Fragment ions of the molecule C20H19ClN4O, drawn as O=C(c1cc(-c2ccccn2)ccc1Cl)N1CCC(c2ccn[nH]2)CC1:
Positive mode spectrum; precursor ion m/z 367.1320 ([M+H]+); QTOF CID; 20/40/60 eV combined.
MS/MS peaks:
367.1326 = 84 / 216.0219 = 84 / 188.0270 = 100 / 153.0582 = 14
